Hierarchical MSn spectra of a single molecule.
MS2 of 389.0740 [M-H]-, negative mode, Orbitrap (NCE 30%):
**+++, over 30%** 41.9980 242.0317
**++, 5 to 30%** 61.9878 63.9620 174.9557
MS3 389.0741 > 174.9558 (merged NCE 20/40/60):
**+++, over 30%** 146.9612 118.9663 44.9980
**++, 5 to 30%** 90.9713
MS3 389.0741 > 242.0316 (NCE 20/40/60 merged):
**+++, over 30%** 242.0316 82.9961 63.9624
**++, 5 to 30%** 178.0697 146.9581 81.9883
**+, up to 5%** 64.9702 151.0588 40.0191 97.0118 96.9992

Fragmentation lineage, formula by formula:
C17H17N4O3S2- -(C7H5N3O)-> C10H12NO2S2-
1. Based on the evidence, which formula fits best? C17H18N4O3S2
2. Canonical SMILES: O=S(=O)(NC1(c2nc(-c3cccnc3)no2)CCCCC1)c1cccs1
